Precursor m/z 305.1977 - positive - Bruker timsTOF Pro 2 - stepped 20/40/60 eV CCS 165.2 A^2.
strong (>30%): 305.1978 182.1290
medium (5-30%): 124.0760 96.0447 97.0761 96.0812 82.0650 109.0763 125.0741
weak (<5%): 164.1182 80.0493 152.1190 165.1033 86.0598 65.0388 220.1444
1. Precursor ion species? [M+H]+
2. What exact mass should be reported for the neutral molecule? 304.1899
3. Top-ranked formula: C16H24N4O2
4. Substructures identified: secondary amine, pyrazole
5. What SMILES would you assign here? CCc1noc(C)c1CNC1CCOC1c1cnn(C)c1C
